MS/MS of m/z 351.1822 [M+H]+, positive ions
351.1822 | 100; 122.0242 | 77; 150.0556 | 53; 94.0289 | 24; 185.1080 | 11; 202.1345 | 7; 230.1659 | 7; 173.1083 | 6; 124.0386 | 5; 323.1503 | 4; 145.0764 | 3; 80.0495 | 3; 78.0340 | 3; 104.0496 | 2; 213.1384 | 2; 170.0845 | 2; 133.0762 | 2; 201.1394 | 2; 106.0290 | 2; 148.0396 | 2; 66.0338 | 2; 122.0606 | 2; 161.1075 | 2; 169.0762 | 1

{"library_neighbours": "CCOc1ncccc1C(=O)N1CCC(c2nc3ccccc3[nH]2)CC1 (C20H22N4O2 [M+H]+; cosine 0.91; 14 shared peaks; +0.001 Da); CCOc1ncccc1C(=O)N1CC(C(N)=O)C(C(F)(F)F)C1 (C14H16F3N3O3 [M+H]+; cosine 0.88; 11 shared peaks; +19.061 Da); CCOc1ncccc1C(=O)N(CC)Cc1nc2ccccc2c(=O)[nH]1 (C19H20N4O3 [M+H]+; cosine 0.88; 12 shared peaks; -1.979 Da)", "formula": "C20H22N4O2", "precursor_ion": "C20H23N4O2+", "fragments": "150.0556 C8H8NO2+, 122.0242 C6H4NO2+, 94.0289 C5H4NO+", "groups": "amide; benzene ring; pyridine; piperidine; imidazole", "smiles": "CCOc1ncccc1C(=O)N1CCCC(c2nc3ccccc3[nH]2)C1", "instrument": "Bruker timsTOF Pro 2", "collision_energy": "stepped 20/40/60 eV", "ccs": "180.0"}
